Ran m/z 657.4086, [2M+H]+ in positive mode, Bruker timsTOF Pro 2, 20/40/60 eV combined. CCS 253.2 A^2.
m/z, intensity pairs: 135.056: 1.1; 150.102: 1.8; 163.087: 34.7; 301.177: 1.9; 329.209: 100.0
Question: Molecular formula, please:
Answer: C17H24N6O
Question: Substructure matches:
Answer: amide, pyrazole
Question: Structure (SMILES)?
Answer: Cn1cc(C(=O)NCc2nnc3n2CCCCC3)c(C2CCC2)n1
